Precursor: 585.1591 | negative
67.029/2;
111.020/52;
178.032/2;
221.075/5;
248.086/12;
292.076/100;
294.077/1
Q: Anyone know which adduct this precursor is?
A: [2M-H]-
Q: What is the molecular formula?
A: C13H15N3O3S
Q: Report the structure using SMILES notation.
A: CCc1ccc(C(=O)NCCn2cnc(C(=O)O)c2)s1
Q: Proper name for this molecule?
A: 1-{2-[(5-ethylthiophen-2-yl)formamido]ethyl}-1H-imidazole-4-carboxylic acid
Q: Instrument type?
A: Bruker timsTOF Pro 2
Q: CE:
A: 20/40/60 eV combined
Q: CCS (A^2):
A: 223.5
